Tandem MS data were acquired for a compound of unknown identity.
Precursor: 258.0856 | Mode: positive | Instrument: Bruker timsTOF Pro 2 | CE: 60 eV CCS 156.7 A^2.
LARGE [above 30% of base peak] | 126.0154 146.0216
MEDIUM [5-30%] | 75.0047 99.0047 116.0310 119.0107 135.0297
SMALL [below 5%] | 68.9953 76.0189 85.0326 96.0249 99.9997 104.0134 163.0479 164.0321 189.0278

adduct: [M+H]+
formula: C11H10F3N3O
smiles: CC(C)(C#N)C(=O)Nc1cc(C(F)(F)F)ccn1
